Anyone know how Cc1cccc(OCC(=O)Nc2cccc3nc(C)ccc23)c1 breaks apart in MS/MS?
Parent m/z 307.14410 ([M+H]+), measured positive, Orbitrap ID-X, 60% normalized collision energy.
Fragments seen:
157.08841:11 158.08366:8 159.09146:5 171.09157:20 185.07085:16 199.08640:100
